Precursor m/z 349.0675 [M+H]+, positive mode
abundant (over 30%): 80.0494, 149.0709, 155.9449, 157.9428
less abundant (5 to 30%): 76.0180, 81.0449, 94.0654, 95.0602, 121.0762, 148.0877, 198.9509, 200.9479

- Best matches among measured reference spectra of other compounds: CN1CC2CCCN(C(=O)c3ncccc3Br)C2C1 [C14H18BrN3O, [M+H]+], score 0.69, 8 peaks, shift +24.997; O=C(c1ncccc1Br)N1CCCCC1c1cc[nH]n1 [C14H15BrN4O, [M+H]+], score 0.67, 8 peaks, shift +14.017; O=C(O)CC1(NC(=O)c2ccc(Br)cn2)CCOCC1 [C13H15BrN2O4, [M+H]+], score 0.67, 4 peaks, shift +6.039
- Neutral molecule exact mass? 348.0586
- Molecular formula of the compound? C15H17BrN4O
- Which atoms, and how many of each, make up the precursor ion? C15H18BrN4O+
- Fragment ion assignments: 198.9509 C6H4BrN2O+, 155.9449 C5H3BrN+, 149.0709 C8H9N2O+, 148.0877 C8H10N3+, 95.0602 C5H7N2+, 81.0449 C4H5N2+, 80.0494 C5H6N+, 76.0180 C5H2N+
- Any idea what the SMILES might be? CCN(C(=O)c1cc(C2CC2)nn1C)c1ccc(Br)cn1
- Instrument: Bruker timsTOF Pro 2
- Which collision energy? 60 eV
- Collision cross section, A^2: 172.2
